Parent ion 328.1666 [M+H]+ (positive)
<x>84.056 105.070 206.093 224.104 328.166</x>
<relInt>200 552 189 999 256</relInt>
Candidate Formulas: C10H23ClFN7O2 (+2.3 ppm), C17H26ClNO3 (-2.4 ppm), C18H21N3O3 (+3.2 ppm); 35 CHNOPSFCl formulas within 10 ppm
Formula: C18H21N3O3
Smiles: CC(c1ccccc1)n1ccc(NC(=O)C2(C(=O)O)CCCC2)n1
Name: 1-{[1-(1-phenylethyl)-1H-pyrazol-3-yl]carbamoyl}cyclopentane-1-carboxylic acid
Instrument: Bruker timsTOF Pro 2
Collision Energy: 20 eV
Ccs: 179.3
